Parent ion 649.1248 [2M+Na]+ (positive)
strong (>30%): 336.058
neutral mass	313.0674
formula	C13H10F3N3O3
instrument	Bruker timsTOF Pro 2
collision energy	20 eV
ccs	240.9
